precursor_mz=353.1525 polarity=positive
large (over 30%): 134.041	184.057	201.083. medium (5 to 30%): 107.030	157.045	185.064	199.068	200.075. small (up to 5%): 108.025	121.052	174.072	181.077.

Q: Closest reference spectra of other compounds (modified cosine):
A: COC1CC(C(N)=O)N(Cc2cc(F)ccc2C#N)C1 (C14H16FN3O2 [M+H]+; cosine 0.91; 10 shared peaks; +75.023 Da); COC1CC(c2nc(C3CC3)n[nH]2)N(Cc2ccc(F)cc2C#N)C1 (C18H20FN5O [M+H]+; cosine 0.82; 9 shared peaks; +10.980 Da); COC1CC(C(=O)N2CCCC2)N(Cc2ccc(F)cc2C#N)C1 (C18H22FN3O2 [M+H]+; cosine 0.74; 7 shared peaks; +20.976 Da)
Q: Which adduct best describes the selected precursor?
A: [M+H]+
Q: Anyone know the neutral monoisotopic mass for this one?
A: 352.1448
Q: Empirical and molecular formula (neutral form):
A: C18H17FN6O
Q: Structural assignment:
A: COC1CC(c2nnc3cnccn23)N(Cc2cc(F)ccc2C#N)C1
Q: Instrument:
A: Bruker timsTOF Pro 2
Q: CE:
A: 60 eV
Q: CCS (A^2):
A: 176.8
